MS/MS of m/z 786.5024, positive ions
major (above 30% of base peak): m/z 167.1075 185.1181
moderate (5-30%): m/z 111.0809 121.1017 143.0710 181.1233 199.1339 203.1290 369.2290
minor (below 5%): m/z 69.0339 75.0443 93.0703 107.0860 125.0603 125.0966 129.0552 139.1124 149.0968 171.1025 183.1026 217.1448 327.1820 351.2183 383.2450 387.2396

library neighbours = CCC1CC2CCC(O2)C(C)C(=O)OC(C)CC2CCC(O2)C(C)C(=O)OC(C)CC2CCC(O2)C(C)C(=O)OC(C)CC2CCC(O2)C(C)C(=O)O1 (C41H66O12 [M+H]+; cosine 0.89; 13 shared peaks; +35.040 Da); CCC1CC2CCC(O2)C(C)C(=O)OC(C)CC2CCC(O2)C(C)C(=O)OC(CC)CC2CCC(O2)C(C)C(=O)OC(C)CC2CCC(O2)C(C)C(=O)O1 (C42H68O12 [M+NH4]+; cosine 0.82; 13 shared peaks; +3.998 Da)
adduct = [M+NH4]+
neutral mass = 768.4660
formula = C41H68O13
fragments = 199.1339 C11H19O3+; 185.1181 C10H17O3+; 167.1075 C10H15O2+
smiles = CCC(O)CC1CCC(C(C)C(=O)OC(C)CC2CCC(C(C)C(=O)OC(C)CC3CCC(C(C)C(=O)OC(C)CC4CCC(C(C)C(=O)O)O4)O3)O2)O1
instrument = Orbitrap ID-X
collision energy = NCE 30%
